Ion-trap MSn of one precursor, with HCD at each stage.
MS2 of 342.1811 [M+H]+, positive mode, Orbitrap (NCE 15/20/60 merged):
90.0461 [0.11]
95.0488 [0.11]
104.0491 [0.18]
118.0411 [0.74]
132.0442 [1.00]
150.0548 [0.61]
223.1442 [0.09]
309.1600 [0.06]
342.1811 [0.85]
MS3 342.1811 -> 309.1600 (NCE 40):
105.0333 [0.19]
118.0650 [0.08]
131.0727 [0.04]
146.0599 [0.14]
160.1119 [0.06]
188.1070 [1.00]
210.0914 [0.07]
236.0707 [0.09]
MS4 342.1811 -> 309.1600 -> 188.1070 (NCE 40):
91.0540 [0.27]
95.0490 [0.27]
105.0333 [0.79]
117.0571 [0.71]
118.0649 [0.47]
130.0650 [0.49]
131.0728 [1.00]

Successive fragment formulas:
C19H24N3O3+ -(H3NO)-> C19H21N2O2+ -(C7H7NO)-> C12H14NO+
{"formula": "C19H23N3O3", "smiles": "CCCCN(Cc1ccc(C(=O)NO)cc1)C(=O)Nc1ccccc1", "name": "Nexturastat A"}
